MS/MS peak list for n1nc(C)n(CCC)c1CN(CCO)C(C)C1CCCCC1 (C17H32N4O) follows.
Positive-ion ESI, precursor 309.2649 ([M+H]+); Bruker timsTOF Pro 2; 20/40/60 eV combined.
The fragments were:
peaks = {69.0705: (7.0, "C5H9+"), 74.0606: (12.5, "C3H8NO+"), 84.0562: (4.9, "C3H6N3+"), 102.0918: (4.2, "C5H12NO+"), 111.1173: (6.9, "C8H15+"), 126.1030: (19.4, "C6H12N3+"), 184.1701: (100.0, "C11H22NO+"), 309.2655: (5.1, "C17H33N4O+")}
